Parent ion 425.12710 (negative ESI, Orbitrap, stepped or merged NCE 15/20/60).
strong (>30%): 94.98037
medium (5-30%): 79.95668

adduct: [M+Cl]-
neutral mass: 390.1580
formula: C23H22N2O4
precursor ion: C23H22ClN2O4-
